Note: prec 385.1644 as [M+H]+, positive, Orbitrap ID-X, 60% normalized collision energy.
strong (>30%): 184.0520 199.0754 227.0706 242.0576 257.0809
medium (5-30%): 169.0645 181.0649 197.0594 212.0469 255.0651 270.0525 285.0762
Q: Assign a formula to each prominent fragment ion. 242.0576 C14H10O4+, 227.0706 C14H11O3+, 199.0754 C13H11O2+
Give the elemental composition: C22H24O6
Rings/DBs: 11
State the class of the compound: Tannins / Hydrolyzable tannins
Origin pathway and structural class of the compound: Shikimates and Phenylpropanoids > Lignans > Dibenzocyclooctadienes lignans
Assigned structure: COc1c2c(cc3c1-c1c(cc4c(c1OC)OCO4)CC(C)C(C)C3)OCO2
Any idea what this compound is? Schizandrin C
